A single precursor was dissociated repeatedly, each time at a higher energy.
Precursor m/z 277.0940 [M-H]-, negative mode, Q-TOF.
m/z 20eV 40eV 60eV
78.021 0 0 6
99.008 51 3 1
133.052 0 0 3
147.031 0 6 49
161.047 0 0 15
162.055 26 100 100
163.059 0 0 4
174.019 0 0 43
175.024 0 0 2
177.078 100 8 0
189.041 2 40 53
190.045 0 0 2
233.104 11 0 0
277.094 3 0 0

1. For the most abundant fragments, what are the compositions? 233.104 C11H13N4O2-; 189.041 C8H5N4O2-; 177.078 C8H9N4O-; 161.047 C7H5N4O-; 99.008 C4H3O3-
2. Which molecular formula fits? C12H14N4O4
3. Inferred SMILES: Cn1c(=O)n(C)c2nc(NC(=O)CCC(=O)O)ccc21
